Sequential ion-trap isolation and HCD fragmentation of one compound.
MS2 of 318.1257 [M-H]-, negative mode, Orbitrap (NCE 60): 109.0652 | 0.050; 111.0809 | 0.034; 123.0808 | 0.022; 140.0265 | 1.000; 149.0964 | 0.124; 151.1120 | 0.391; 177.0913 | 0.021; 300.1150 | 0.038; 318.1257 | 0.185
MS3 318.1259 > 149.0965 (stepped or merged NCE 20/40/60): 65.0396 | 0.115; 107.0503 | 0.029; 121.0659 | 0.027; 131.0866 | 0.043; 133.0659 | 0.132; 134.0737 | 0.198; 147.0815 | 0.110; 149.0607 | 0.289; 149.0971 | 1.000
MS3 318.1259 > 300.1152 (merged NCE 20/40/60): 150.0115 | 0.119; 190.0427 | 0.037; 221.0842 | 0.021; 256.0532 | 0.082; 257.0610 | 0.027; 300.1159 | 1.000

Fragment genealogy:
C18H21ClNO2- -(C8H8ClNO)-> C10H13O-
C18H21ClNO2- -(H2O)-> C18H19ClNO-
Molecular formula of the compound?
C18H22ClNO2
Give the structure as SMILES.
Cc1c(Cl)cccc1NC(=O)C12CCC(C)(C(=O)C1)C2(C)C
Exam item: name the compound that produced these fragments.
N-(3-chloro-2-methylphenyl)-4,7,7-trimethyl-3-oxobicyclo[2.2.1]heptane-1-carboxamide
